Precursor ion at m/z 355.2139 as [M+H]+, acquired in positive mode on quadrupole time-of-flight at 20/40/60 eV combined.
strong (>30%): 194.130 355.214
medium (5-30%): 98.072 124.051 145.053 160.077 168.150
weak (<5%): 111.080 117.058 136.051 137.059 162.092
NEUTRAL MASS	354.2056
PRECURSOR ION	C20H27N4O2+
FRAGMENTS	194.130 C10H16N3O+; 168.150 C9H18N3+; 160.077 C10H10NO+
FORMULA	C20H26N4O2
RDBE	10
GROUPS	amide; methoxy; benzene ring; indole; pyrazole
SMILES	COc1ccc2[nH]cc(CC(=O)Nc3cc(CCC(C)C)nn3C)c2c1
